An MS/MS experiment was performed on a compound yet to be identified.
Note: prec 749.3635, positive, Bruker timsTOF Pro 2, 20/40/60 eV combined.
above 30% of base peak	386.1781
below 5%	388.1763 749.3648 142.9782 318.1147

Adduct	[2M+Na]+
Formula	C20H29NO3S
Rdbe	7
Groups	amide; sulfone; benzene ring
Smiles	O=C(CCS(=O)(=O)C1CCCC1)NC1CCC(c2ccccc2)CC1
